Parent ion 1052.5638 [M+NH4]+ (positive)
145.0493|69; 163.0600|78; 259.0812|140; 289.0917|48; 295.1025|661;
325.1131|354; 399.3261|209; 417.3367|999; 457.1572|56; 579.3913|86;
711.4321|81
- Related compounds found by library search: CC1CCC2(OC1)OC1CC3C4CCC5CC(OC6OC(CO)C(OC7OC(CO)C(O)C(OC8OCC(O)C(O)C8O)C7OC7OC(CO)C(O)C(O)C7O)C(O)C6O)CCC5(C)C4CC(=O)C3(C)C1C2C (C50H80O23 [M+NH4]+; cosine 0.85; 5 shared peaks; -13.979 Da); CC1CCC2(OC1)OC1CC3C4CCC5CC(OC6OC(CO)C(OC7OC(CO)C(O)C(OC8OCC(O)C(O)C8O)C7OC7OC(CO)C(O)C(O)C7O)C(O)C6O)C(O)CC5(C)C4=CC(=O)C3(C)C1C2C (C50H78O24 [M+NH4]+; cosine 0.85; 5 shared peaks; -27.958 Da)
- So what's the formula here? C50H82O22
- Compound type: Lipids and lipid-like molecules > Steroids and steroid derivatives > Steroidal glycosides
- Resolved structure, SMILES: CC1CCC2(OC1)OC1CC3C4CCC5CC(OC6OC(CO)C(OC7OC(COC8OCC(O)C(O)C8O)C(OC8OC(CO)C(O)C(O)C8O)C(O)C7O)C(O)C6O)CCC5(C)C4CCC3(C)C1C2C
- Instrument: Orbitrap ID-X
- CE: NCE 15%
